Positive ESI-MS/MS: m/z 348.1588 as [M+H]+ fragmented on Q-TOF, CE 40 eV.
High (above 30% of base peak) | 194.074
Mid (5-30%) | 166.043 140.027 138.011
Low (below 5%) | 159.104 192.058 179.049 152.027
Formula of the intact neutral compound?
C17H22ClN5O
Key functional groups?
amide; aniline nitrogen; benzene ring; piperidine; aryl chloride
SMILES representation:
CN(C(=O)CCn1cncn1)C1CCN(c2ccc(Cl)cc2)CC1
